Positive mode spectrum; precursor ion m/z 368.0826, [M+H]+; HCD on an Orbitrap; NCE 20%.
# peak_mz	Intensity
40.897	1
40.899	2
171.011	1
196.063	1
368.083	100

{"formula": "C16H18ClN3O3S", "groups": "methoxy; sulfonamide; benzene ring; pyridine; piperazine; aryl chloride", "smiles": "COc1ccc(S(=O)(=O)N2CCN(c3ccncc3Cl)CC2)cc1", "name": "1-(3-chloropyridin-4-yl)-4-(4-methoxybenzenesulfonyl)piperazine"}
